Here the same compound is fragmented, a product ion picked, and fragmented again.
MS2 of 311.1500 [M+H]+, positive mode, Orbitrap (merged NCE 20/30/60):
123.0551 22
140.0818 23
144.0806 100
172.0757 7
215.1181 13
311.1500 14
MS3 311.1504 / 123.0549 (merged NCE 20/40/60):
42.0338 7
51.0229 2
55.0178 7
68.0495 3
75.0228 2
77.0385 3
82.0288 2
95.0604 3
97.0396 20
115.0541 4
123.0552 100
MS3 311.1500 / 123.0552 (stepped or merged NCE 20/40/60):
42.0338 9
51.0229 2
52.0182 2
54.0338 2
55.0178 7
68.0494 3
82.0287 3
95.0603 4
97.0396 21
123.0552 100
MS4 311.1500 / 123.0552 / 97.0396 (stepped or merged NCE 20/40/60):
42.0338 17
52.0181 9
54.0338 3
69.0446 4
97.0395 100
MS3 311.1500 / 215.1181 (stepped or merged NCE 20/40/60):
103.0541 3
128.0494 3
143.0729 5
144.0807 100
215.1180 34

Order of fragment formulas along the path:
C17H19N4O2+, minus C11H12N2O gives C6H7N2O+, minus C2H2 gives C4H5N2O+
C17H19N4O2+, minus C4H4N2O gives C13H15N2O+
{"formula": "C17H18N4O2", "smiles": "Cn1cc(CC(=O)NCCn2ncccc2=O)c2ccccc21"}
